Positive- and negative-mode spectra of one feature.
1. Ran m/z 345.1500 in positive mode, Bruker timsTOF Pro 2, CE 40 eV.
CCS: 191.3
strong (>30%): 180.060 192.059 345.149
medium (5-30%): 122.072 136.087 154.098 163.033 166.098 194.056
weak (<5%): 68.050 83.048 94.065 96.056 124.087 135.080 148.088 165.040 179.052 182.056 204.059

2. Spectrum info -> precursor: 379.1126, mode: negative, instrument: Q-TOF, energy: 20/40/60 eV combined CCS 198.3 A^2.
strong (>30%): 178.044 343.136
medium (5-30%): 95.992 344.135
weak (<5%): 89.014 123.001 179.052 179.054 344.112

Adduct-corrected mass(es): 344.1427 from 345.1500 as [M+H]+; 344.1432 from 379.1126 as [M+Cl]-.
Question: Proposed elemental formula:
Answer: C16H20N6OS
Question: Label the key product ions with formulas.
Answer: from the [M+H]+ precursor, 192.059 C9H10N3S+; 180.060 C8H10N3S+; 163.033 C8H7N2S+; 136.087 C7H10N3+; 122.072 C6H8N3+
Question: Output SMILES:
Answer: CCc1nc(NCc2nnc(C3CCOCC3)[nH]2)c2ccsc2n1
Question: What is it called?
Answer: 2-ethyl-N-{[5-(oxan-4-yl)-4H-1,2,4-triazol-3-yl]methyl}thieno[2,3-d]pyrimidin-4-amine
